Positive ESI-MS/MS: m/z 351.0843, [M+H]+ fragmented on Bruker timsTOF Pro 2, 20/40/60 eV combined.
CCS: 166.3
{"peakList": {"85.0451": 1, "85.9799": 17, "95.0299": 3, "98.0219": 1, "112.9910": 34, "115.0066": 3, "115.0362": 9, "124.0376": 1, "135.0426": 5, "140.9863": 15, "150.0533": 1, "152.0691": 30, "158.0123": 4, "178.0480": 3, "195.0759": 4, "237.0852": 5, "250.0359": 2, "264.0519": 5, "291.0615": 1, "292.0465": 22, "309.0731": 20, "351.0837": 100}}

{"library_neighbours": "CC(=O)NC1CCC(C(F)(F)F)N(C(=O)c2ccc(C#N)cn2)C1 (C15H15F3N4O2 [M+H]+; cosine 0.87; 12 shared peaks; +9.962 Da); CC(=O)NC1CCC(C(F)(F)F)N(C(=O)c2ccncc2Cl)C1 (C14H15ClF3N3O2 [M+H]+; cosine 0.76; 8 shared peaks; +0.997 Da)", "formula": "C13H14ClF3N4O2", "neutral_losses": "C2H2O (ketene) to 309.0731", "smiles": "CC(=O)NC1CCC(C(F)(F)F)N(C(=O)c2ncncc2Cl)C1", "name": "N-[1-(5-chloropyrimidine-4-carbonyl)-6-(trifluoromethyl)piperidin-3-yl]acetamide"}
